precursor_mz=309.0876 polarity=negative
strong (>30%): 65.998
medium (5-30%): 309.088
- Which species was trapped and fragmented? [M-H]-
- Mass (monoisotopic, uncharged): 310.0954
- Formulas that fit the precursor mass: C17H14N2O4 (-1.5 ppm), C11H23N2O2PS2 (+3.3 ppm), C10H11FN8O3 (+3.4 ppm); 30 CHNOPSFCl formulas within 5 ppm
- Formula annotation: C17H14N2O4
- Annotate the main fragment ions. 65.998 C3NO-
- Any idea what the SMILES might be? COc1cc(C(=O)Nc2ccc(Oc3ccccc3)cc2)on1
- MS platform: Orbitrap ID-X
- CE: NCE 20%
